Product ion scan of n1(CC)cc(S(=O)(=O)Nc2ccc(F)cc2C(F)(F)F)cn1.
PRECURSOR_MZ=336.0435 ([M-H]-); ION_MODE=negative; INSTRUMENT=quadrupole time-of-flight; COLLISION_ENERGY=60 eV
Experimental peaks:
108.025: 100 = C6H3FN- / 136.005: 41 / 176.017: 40 / 156.011: 33 / 95.062: 22 = C5H7N2- / 196.025: 17 / 126.023: 16 / 175.011: 14 / 80.037: 5 = C4H4N2- / 320.013: 4 = C11H6F4N3O2S- / 118.009: 4 = C2H4N3OS- / 153.033: 4 / 163.018: 4 = C7H3F4- / 202.023: 4 / 195.018: 4 / 130.005: 4 / 138.016: 3 = C7H2F2N-
CCS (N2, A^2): 165.5
